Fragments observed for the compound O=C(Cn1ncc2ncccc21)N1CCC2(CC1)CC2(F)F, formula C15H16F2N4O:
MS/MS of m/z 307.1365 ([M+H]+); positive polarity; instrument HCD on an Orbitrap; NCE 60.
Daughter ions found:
67.054|5 C5H7+; 79.054|9 C6H7+; 80.049|3 C5H6N+;
81.057|4; 81.070|7 C6H9+; 94.065|4 C6H8N+;
95.049|4 C6H7O+; 96.081|56 C6H10N+; 98.096|6 C6H12N+;
105.045|8; 107.060|25; 110.096|44 C7H12N+;
120.056|7 C6H6N3+; 132.056|73 C7H6N3+; 133.063|18 C7H7N3+;
134.071|44 C7H8N3+; 138.091|3 C8H12NO+; 160.051|55 C8H6N3O+;
189.077|6 C9H9N4O+; 257.140|100 C14H17N4O+
